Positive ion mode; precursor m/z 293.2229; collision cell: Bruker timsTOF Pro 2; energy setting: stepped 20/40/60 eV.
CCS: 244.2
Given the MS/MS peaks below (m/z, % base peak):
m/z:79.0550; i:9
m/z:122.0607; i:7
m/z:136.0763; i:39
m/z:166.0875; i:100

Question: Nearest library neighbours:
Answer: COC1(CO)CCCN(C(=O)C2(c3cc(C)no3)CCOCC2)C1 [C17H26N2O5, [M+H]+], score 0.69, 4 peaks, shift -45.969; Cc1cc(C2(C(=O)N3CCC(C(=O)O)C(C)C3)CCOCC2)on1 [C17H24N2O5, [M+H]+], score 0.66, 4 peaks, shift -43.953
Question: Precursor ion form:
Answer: [M+H]+
Question: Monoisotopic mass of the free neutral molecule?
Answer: 292.2151
Question: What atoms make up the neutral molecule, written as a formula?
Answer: C17H28N2O2
Question: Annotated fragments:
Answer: 166.0875 C9H12NO2+; 136.0763 C8H10NO+; 79.0550 C6H7+
Question: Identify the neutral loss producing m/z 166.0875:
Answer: C8H17N
Question: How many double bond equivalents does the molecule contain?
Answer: 5
Question: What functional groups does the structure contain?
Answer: ester; methoxy; secondary amine
Question: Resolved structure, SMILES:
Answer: COC(=O)c1cc(CNC2(C)CCC(C)CC2)n(C)c1C
